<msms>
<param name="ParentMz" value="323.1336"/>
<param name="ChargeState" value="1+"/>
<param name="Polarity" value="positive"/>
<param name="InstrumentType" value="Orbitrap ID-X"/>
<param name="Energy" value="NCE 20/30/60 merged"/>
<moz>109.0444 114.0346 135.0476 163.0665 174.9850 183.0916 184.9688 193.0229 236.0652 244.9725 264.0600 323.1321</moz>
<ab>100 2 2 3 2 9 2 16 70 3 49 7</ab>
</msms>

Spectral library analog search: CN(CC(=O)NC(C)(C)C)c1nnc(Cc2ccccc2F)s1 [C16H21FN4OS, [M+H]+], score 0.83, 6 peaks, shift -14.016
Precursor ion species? [M+H]+
Neutral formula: C15H19FN4OS
Major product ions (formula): 264.0600 C12H11FN3OS+, 236.0652 C11H11FN3S+, 109.0444 C7H6F+
Diagnostic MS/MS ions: 109.0444 = fluorobenzyl
Connectivity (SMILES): CC(C)NC(=O)CN(C)c1nnc(Cc2ccc(F)cc2)s1
